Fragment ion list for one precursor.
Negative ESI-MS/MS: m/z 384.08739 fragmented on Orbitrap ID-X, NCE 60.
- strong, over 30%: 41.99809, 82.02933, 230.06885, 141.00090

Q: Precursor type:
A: [M+HCOO]-
Q: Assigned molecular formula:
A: C14H17N3O5S
Q: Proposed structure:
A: CN(C)S(=O)(=O)c1ccc(C(=O)NC2CCC(=O)NC2=O)cc1
